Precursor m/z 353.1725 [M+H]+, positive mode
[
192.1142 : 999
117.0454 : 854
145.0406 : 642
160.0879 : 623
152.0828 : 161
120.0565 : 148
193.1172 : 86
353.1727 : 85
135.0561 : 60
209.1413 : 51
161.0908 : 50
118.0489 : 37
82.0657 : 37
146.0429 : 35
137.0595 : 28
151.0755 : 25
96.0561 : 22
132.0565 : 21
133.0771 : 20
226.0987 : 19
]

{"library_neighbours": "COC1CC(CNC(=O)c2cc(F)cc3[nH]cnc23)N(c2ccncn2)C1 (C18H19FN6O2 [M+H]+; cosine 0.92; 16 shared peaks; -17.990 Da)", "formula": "C18H20N6O2", "fragments": "192.1142 C10H14N3O+, 145.0406 C8H5N2O+, 117.0454 C7H5N2+", "smiles": "COC1CC(CNC(=O)c2ccc3cc[nH]c3n2)N(c2ccncn2)C1", "name": "N-{[(2R,4R)-4-methoxy-1-(pyrimidin-4-yl)pyrrolidin-2-yl]methyl}-1H-pyrrolo[2,3-b]pyridine-6-carboxamide", "instrument": "Bruker timsTOF Pro 2", "collision_energy": "40 eV", "ccs": "185.7"}
